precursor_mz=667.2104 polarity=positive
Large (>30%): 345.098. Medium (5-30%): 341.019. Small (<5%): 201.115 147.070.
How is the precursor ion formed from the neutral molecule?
[2M+Na]+
Q: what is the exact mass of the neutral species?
322.1100
Neutral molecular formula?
C14H18N4O3S
What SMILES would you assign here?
CC1CN(C(=O)c2c[nH]cc2-c2cnn(C)c2)CCS1(=O)=O
Which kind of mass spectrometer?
Bruker timsTOF Pro 2
Collision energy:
20/40/60 eV combined
Collision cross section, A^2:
203.7
